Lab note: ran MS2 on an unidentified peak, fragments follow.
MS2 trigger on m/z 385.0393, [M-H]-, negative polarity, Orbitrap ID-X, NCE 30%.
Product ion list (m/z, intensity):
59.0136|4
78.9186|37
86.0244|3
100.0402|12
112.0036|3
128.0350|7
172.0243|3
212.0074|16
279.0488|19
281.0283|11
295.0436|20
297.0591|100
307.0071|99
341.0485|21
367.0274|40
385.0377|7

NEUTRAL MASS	386.0477
PRECURSOR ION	C15H18BrN2O5-
FRAGMENTS	367.0274 C15H16BrN2O4-, 341.0485 C14H18BrN2O3-, 307.0071 C13H12BrN2O2-, 297.0591 C13H18BrN2O-, 295.0436 C13H16BrN2O-, 279.0488 C13H16BrN2-, 212.0074 C9H11BrN-, 78.9186 Br-
NEUTRAL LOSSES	H2O (water) to 367.0274, CO2 (carbon dioxide) to 341.0485
DIAGNOSTIC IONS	78.9186 = bromide, 59.0136 = acetate or sugar cross-ring ion
FORMULA	C15H19BrN2O5
RDBE	7
CLASS	Organic acids and derivatives > Carboxylic acids and derivatives > Amino acids, peptides, and analogues
GROUPS	carboxylic acid; amide; tertiary amine; benzene ring; aryl bromide
NAME	Mebrofenin
SMILES	Cc1cc(C)c(NC(=O)CN(CC(=O)O)CC(=O)O)c(C)c1Br
